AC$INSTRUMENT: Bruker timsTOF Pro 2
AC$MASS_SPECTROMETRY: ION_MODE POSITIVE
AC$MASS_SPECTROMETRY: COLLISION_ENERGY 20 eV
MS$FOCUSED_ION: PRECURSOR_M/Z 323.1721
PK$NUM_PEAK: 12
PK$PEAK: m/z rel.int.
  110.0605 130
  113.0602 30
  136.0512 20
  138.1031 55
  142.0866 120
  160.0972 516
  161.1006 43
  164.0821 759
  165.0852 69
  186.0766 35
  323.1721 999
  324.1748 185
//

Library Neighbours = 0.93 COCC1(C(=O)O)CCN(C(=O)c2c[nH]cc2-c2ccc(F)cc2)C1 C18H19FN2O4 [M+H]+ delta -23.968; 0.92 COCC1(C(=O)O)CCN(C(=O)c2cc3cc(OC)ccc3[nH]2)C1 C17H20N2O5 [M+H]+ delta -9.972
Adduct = [M+H]+
Candidate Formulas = C15H22N4O4 (+2.2 ppm), C9H23N8O3P (+5.4 ppm), C17H29Cl2F (+5.6 ppm); 27 CHNOPSFCl formulas within 10 ppm
Formula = C15H22N4O4
Smiles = COCC1(C(=O)O)CCN(C(=O)Nc2cn(C)nc2C2CC2)C1
